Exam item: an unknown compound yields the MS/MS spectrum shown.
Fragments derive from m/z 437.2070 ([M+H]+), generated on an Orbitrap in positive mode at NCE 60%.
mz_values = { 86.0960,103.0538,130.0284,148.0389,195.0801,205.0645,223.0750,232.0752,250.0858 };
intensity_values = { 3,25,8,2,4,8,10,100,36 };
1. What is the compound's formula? C25H28N2O5
2. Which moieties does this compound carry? ester, amide, imide, benzene ring
3. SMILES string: N1(C(Cc2ccccc2)C(=O)NC(CC(C)C)C(=O)OCC)C(=O)c2ccccc2C1=O
